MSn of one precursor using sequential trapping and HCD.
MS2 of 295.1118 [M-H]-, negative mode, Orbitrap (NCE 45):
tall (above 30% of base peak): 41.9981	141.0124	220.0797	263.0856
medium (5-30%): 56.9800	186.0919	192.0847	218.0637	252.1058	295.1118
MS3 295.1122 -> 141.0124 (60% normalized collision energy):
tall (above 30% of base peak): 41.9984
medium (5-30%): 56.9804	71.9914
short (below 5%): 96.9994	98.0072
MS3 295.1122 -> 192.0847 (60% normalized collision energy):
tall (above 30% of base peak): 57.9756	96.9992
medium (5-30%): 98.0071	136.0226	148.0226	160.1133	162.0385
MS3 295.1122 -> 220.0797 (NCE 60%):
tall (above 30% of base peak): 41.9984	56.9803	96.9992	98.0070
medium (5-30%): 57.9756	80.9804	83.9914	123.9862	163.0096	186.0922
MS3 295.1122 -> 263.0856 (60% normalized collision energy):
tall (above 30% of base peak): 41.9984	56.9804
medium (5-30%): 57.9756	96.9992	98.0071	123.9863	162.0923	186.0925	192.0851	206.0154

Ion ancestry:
C14H19N2O3S- -(C9H14O2)-> C5H5N2OS-
C14H19N2O3S- -(C3H5NO3)-> C11H14NS-
C14H19N2O3S- -(C2H5NO2)-> C12H14NOS-
C14H19N2O3S- -(CH4O)-> C13H15N2O2S-
Assigned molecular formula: C14H20N2O3S
Resolved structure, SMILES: COC1(C(=O)Nc2csc(C(N)=O)c2)CCCCCC1
